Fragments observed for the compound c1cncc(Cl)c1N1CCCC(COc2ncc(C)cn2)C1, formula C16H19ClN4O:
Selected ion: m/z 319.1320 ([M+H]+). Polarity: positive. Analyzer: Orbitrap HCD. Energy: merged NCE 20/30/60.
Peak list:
[pk 55.054 44 / pk 69.070 31 / pk 111.055 35 / pk 139.006 29 / pk 141.021 152 / pk 155.037 941 / pk 167.037 42 / pk 181.053 24 / pk 207.069 44 / pk 209.084 999 / pk 319.132 533]
